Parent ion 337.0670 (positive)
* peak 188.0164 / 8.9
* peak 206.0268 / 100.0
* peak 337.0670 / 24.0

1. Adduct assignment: [M+H]+
2. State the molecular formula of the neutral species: C15H16N2O3S2
3. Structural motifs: amide; sulfone; benzene ring; pyrrolidine; thiazole
4. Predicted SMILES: CS(=O)(=O)C1CCN(C(=O)c2ncsc2-c2ccccc2)C1
5. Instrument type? Orbitrap ID-X
6. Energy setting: NCE 20%
